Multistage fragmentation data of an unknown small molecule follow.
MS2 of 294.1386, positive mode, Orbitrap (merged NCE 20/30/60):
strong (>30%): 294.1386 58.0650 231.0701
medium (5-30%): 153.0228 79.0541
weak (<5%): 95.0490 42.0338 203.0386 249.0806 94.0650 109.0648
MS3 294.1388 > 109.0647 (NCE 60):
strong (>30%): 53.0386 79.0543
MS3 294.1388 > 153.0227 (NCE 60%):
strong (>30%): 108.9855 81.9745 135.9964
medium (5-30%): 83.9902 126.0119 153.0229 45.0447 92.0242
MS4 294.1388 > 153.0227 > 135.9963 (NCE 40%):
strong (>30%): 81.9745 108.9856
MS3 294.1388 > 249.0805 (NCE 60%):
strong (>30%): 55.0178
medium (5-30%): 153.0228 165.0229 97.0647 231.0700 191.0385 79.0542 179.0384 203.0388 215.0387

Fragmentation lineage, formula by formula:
C13H20N5OS+ -(C6H11N5S)-> C7H9O+
C13H20N5OS+ -(C8H15NO)-> C5H5N4S+ -(H3N)-> C5H2N3S+
C13H20N5OS+ -(C2H7N)-> C11H13N4OS+
Adduct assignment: [M+H]+. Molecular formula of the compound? C13H19N5OS. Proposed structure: s1cnc2c(N3CCCC(O)(CN(C)C)C3)ncnc12.
